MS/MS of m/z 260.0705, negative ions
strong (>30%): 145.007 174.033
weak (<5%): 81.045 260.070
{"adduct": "[M-H]-", "candidate_formulas": "C7H17FNO6P (+0.1 ppm), C10H8FN7O (+1.3 ppm), C9H15N3O4S (-2.1 ppm), C11H16ClNO4 (+3.8 ppm), C17H11NO2 (-4.6 ppm); 16 CHNOPSFCl formulas within 5 ppm", "formula": "C9H15N3O4S", "fragments": "174.033 C5H8N3O2S-; 145.007 C4H5N2O2S-; 81.045 C4H5N2-", "smiles": "CN(C(C)(C)C(=O)O)S(=O)(=O)c1ccnn1C", "instrument": "Orbitrap ID-X", "collision_energy": "NCE 20"}
